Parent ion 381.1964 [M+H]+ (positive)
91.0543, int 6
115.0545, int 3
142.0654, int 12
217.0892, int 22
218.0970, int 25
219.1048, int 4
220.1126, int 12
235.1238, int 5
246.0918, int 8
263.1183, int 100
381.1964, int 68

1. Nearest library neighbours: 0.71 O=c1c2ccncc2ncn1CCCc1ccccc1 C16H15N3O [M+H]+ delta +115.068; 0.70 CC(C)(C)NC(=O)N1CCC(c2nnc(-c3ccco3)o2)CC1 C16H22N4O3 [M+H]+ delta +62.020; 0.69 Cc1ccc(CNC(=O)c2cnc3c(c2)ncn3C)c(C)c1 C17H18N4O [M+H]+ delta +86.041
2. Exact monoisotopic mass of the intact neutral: 380.1889
3. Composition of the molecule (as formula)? C26H24N2O
4. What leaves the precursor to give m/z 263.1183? C9H10
5. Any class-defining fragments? 91.0543 = benzyl/tropylium
6. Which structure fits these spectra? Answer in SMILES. CCC(NC(=O)c1c(C)c(-c2ccccc2)nc2ccccc12)c1ccccc1
7. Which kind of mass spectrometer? Orbitrap ID-X
8. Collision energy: stepped or merged NCE 20/45/60
